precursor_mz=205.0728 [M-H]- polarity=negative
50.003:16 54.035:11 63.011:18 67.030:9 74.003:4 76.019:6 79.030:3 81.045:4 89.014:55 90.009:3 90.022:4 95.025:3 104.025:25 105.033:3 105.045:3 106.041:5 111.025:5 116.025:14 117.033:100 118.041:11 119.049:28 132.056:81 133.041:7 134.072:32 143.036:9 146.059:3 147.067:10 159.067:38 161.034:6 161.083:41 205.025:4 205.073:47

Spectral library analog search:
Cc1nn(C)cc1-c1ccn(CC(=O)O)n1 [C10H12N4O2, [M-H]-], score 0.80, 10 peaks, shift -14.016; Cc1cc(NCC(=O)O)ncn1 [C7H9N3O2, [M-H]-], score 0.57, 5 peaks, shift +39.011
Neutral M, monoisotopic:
206.0804
Which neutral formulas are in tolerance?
C9H18OS2 (+0.8 ppm), C9H10N4O2 (-1.5 ppm)
Write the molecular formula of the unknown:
C9H10N4O2
Top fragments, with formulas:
161.083 C8H9N4-, 159.067 C8H7N4-, 132.056 C7H6N3-, 117.033 C6H3N3-, 89.014 C5HN2-
Give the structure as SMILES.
Cn1cc(-c2ccn(CC(=O)O)n2)cn1
Instrument:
Orbitrap ID-X, MSn scans merged into one pseudo-MS2
Energy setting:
NCE 15/20/40/60 merged
